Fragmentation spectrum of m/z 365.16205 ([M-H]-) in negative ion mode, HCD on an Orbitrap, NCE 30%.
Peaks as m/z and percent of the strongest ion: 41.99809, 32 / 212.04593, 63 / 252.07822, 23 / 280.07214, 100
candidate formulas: C20H22N4O3 (+0.4 ppm), C17H31FO3S2 (-1.5 ppm), C8H22F4N10S (+2.1 ppm), C19H26O7 (+4.0 ppm), C18H27N2O4P (-4.1 ppm); 33 CHNOPSFCl formulas within 5 ppm
formula: C20H22N4O3
neutral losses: C5H11N (piperidine) to 280.07214
groups: amide; benzene ring; piperidine; furan; imidazole
smiles: O=C(NCc1nc2ccccc2n1CC(=O)N1CCCCC1)c1ccco1
